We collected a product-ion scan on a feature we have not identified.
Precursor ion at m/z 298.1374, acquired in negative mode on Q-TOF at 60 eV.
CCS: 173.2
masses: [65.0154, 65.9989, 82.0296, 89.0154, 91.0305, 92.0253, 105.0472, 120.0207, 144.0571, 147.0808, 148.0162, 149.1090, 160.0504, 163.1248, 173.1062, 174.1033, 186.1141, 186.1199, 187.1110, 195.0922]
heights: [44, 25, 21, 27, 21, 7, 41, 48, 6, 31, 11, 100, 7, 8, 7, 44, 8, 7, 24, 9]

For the [M-H]- case the neutral comes to 298.1374 + 1.0073 = 299.1447 Da.
Mass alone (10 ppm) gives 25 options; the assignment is C14H19F2N3O2, error +0.5 ppm, RDBE 6.
Can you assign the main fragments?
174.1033 C10H12N3-, loss of C4H6F2O2
160.0504 C8H6N3O-, loss of C6H12F2O
149.1090 C9H13N2-, loss of C5H5F2NO2
120.0207 C5H2N3O-, loss of C9H16F2O
92.0253 C4H2N3-, loss of C10H16F2O2
91.0305 C5H3N2-, loss of C9H15F2NO2
82.0296 C4H4NO-, loss of C10H14F2N2O
What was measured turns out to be O=C(c1cc(C2CCCCC2)n[nH]1)N1CC(O)(C(F)F)C1, i.e. C14H19F2N3O2.
